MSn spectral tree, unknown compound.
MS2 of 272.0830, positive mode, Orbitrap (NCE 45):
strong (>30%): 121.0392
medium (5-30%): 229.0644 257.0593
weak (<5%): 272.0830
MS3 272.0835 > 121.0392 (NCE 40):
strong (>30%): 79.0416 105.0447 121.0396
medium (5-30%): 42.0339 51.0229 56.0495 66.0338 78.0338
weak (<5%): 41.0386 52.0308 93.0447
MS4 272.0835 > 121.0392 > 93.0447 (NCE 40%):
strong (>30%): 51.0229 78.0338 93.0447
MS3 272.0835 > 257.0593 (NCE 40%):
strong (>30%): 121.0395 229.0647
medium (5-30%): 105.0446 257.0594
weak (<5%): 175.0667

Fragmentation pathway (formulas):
C14H11FN3O2+ -(CH3)-> C13H8FN3O2+
What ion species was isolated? [M+H]+
Which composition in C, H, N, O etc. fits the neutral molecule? C14H10FN3O2
Structure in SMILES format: COc1cccc(-c2nc(-c3ccncc3)no2)c1F
